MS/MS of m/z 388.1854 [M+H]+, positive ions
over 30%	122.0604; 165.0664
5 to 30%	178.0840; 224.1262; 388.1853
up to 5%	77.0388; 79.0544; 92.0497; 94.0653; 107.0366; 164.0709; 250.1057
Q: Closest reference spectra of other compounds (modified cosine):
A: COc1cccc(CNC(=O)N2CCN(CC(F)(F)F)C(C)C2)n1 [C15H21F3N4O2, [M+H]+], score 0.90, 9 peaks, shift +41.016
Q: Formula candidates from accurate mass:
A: C18H24F3N3O3 (+3.0 ppm), C26H23F2N (-4.5 ppm), C20H31ClFNOS (-4.6 ppm), C15H31ClFN3O3S (+5.8 ppm), C17H30N3O3PS (+9.2 ppm); 81 CHNOPSFCl formulas within 10 ppm
Q: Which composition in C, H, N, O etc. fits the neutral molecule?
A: C18H24F3N3O3
Q: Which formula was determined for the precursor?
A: C18H25F3N3O3+
Q: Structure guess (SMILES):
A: COc1cccc(CNC(=O)N2CCC(C(F)(F)F)C3(CCOCC3)C2)n1
Q: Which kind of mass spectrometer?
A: Bruker timsTOF Pro 2
Q: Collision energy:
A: 20/40/60 eV combined
Q: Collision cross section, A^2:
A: 186.2
